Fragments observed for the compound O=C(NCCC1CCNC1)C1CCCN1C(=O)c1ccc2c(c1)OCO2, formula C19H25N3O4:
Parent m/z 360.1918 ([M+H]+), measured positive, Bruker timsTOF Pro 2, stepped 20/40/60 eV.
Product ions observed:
121.0288/0.13 = C7H5O2+;149.0239/1.00 = C8H5O3+;218.0816/0.09 = C12H12NO3+;246.0766/0.10 = C13H12NO4+;360.1921/0.38 = C19H26N3O4+
